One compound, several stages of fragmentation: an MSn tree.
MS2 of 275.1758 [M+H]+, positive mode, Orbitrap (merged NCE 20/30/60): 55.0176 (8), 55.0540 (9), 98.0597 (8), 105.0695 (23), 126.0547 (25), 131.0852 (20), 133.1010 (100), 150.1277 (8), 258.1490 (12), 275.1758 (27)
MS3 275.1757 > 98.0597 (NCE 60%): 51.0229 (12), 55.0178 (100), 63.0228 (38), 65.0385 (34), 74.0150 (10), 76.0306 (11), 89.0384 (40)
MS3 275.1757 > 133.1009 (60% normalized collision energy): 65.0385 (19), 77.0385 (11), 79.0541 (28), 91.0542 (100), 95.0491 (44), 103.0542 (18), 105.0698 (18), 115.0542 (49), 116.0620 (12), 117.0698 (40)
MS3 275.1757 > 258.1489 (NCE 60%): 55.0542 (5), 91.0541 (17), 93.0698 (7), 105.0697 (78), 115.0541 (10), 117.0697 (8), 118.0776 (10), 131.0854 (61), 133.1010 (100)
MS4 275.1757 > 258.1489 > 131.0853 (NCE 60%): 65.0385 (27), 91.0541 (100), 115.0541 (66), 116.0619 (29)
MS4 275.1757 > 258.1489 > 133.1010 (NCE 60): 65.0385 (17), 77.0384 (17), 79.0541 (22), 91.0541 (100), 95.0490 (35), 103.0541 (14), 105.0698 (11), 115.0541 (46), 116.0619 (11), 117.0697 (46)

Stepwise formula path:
C16H23N2O2+ -(C11H15NO)-> C5H8NO+
C16H23N2O2+ -(C6H10N2O2)-> C10H13+
C16H23N2O2+ -(H3N)-> C16H20NO2+ -(C6H9NO2)-> C10H11+
C16H23N2O2+ -(H3N)-> C16H20NO2+ -(C6H7NO2)-> C10H13+
Question: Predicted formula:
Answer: C16H22N2O2
Question: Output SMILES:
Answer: Cc1cccc(C)c1CCNC(=O)C1CCNC(=O)C1
